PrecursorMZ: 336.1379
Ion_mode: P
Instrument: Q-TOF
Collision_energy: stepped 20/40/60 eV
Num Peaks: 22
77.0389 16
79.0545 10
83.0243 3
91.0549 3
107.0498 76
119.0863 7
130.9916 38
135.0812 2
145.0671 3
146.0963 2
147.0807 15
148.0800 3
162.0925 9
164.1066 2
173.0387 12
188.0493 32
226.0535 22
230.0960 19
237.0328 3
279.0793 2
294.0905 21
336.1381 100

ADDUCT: [M+H]+
FORMULA: C16H21N3O3S
FRAGMENTS: 294.0905 C13H16N3O3S+, 230.0960 C9H16N3O2S+, 226.0535 C10H12NO3S+, 130.9916 C3H3N2O2S+, 107.0498 C7H7O+
NEUTRAL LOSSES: C3H6 (propene) to 294.0905
RDBE: 8
GROUPS: sulfonamide; benzene ring; pyrazole
SMILES: c1c(S(=O)(=O)N2Cc3ccccc3OC(C)C2)cnn1C(C)C
